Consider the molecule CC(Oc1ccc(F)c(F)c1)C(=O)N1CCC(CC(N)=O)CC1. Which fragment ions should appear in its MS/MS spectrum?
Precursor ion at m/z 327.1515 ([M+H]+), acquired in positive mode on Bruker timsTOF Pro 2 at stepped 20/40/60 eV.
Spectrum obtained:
82.065 <23%> <C5H8N+>
126.092 <54%> <C7H12NO+>
141.103 <46%> <C7H13N2O+>
157.047 <8%> <C8H7F2O+>
169.132 <14%> <C9H17N2O+>
198.137 <16%> <C10H18N2O2+>
327.152 <100%> <C16H21F2N2O3+>
